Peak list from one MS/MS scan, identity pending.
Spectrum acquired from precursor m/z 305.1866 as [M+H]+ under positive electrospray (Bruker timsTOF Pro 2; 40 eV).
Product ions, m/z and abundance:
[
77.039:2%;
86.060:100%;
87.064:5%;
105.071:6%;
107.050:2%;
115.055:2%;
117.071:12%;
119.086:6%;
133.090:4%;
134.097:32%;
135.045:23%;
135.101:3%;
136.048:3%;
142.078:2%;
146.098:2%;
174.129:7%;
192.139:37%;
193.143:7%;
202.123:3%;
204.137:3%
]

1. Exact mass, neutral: 304.1787
2. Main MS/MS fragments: 192.139 C12H18NO+, 174.129 C12H16N+, 135.045 C8H7O2+, 134.097 C9H12N+, 119.086 C9H11+, 117.071 C9H9+, 105.071 C8H9+, 86.060 C4H8NO+
3. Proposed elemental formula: C17H24N2O3
4. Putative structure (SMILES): Cc1ccccc1C1CN(C(=O)C2CNCCO2)C(C)CO1
